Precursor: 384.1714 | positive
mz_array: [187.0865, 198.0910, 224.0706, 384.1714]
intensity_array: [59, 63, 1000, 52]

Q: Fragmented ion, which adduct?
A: [M+H]+
Q: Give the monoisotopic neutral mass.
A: 383.1634
Q: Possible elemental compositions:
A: C9H22F5N9S (+0.6 ppm), C16H23ClFN7O (+1.2 ppm), C24H21N3O2 (+1.9 ppm), C15H28Cl2FN5O (-3.6 ppm); 42 CHNOPSFCl formulas within 5 ppm
Q: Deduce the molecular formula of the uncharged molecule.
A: C24H21N3O2
Q: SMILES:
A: O=C(NCCc1c[nH]c2ccccc12)c1cc2occc2n1Cc1ccccc1
Q: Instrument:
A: Orbitrap ID-X
Q: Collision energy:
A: NCE 15
